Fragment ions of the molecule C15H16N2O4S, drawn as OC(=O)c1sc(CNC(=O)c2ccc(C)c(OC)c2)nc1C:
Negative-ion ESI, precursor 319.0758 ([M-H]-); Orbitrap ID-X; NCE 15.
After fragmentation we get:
# TALL, over 30%
275.0854 70.9956
# MEDIUM, 5 to 30%
203.0820
# SHORT, up to 5%
319.0751
